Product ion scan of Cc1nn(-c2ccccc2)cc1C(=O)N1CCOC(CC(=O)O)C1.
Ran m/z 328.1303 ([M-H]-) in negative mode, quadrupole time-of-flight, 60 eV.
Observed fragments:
(116.0510 100) / (141.0459 15) [C9H5N2-] / (157.0768 61) [C10H9N2-]
Ion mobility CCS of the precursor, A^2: 179.2
